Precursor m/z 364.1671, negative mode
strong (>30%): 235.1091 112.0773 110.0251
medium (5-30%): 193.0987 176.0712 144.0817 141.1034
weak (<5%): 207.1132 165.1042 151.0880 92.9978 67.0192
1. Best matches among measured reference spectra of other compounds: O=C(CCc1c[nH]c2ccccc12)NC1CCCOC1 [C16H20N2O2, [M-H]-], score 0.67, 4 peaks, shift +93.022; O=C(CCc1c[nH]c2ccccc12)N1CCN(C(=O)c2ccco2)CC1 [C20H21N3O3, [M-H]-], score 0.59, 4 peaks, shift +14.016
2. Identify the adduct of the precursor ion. [M-H]-
3. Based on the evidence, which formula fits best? C21H23N3O3
4. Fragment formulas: 235.1091 C12H15N2O3-, 207.1132 C11H15N2O2-, 193.0987 C10H13N2O2-, 176.0712 C10H10NO2-, 144.0817 C10H10N-, 141.1034 C7H13N2O-, 112.0773 C6H10NO-, 110.0251 C5H4NO2-
5. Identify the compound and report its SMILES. O=C(CCc1c[nH]c2ccccc12)NC1CCN(C(=O)c2ccco2)CC1
6. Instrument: Bruker timsTOF Pro 2
7. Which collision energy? 40 eV
8. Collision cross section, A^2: 185.2
